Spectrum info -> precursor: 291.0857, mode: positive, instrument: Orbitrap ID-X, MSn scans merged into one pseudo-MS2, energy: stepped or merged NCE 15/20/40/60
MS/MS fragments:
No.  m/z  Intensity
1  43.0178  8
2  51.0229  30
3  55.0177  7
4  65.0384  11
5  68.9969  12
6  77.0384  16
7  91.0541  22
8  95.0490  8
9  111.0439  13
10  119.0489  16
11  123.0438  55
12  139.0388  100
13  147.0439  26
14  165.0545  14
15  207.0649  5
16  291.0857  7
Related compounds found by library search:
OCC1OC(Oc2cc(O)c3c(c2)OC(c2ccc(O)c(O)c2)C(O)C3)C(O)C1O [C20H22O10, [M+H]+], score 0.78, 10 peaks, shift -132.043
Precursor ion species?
[M+H]+
Candidate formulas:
C10H21Cl2FN2S (-0.8 ppm), C14H9F3N4 (+1.7 ppm), C15H14O6 (-2.1 ppm); 24 CHNOPSFCl formulas within 5 ppm
Top-ranked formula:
C15H14O6
Do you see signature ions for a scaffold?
91.0541 = benzyl/tropylium, 77.0384 = phenyl
2D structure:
Oc1cc(O)c2c(c1)OC(c1ccc(O)c(O)c1)C(O)C2
Which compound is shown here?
(+)-catechin
Known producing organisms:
Camellia sinensis, Vitis vinifera and 508 more
